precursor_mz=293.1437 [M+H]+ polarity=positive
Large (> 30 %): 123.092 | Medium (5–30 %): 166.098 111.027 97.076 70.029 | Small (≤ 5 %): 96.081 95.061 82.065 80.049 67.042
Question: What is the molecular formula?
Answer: C14H20N4OS
Question: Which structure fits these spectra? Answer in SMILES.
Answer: c1csc(CNC(=O)NC(C)c2cn(C)nc2C)c1C
Question: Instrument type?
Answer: Bruker timsTOF Pro 2
Question: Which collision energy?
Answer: 40 eV
Question: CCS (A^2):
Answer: 170.5
